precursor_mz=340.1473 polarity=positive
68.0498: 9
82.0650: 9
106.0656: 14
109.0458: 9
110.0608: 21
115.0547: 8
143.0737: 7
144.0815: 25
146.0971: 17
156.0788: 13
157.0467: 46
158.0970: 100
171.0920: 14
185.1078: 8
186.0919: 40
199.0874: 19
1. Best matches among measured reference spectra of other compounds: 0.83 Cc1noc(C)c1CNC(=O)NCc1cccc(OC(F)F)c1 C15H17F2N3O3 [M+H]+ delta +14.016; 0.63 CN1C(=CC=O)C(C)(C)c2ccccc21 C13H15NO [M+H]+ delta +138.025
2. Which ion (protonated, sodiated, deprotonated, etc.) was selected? [M+H]+
3. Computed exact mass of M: 339.1394
4. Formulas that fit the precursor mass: C8H21ClF3N7O2 (+0.8 ppm), C16H19F2N3O3 (+1.7 ppm), C16H19F6N (-6.3 ppm); 48 CHNOPSFCl formulas within 10 ppm
5. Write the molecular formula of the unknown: C16H19F2N3O3
6. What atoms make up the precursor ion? C16H20F2N3O3+
7. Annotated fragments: 157.0467 C8H7F2O+; 106.0656 C7H8N+; 82.0650 C5H8N+; 68.0498 C4H6N+
8. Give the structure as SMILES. CN(Cc1c(C)noc1C)C(=O)NCc1cccc(OC(F)F)c1
9. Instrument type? Bruker timsTOF Pro 2
10. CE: 40 eV
11. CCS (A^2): 166.5
